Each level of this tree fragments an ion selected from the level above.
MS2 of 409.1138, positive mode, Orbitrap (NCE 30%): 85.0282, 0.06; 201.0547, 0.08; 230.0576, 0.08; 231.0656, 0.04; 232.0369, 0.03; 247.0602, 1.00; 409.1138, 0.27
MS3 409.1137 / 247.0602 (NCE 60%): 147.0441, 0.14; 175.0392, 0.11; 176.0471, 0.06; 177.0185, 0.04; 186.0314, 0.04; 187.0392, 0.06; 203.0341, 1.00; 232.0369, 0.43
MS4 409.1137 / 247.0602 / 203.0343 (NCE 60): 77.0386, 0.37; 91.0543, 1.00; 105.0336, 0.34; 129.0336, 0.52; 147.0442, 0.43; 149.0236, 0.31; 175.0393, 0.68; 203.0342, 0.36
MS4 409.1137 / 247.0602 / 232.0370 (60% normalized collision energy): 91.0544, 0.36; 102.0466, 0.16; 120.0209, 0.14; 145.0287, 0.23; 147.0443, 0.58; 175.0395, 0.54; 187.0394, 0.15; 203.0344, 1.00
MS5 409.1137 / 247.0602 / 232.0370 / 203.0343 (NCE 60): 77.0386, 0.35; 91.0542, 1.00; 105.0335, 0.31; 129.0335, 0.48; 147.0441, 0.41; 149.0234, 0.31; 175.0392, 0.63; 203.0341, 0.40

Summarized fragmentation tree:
C19H21O10+, minus C6H10O5 gives C13H11O5+, minus C2H4O gives C11H7O4+
C19H21O10+, minus C6H10O5 gives C13H11O5+, minus CH3 gives C12H8O5+, minus CHO gives C11H7O4+
1. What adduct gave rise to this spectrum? [M+H]+
2. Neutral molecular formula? C19H20O10
3. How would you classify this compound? Benzopyrans / 1-benzopyrans
4. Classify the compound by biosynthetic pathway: Polyketides; Chromanes; Chromones
5. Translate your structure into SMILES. COc1c2ccoc2cc2oc(COC3OC(CO)C(O)C(O)C3O)cc(=O)c12
6. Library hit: Khelloside
